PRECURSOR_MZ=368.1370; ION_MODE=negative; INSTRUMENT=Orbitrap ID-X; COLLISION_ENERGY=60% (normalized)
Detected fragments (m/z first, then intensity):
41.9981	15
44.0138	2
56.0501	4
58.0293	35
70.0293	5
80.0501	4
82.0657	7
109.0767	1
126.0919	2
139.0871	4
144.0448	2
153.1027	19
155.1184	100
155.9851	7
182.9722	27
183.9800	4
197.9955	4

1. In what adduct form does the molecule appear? [M-H]-
2. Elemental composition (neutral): C17H24ClN3O4
3. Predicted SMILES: c1(NC(=O)N2CCCC(CNC(C)=O)C2)cc(OC)c(Cl)cc1OC
